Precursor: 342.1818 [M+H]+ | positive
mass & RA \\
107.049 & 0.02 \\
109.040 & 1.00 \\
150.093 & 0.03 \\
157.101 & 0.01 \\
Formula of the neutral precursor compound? C19H23N3O3
Elucidated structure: Cn1cc(C(=O)N2CCC(C(CC(=O)O)c3ccccc3)CC2)cn1
Instrument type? Bruker timsTOF Pro 2
Energy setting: 40 eV
Collision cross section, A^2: 185.5
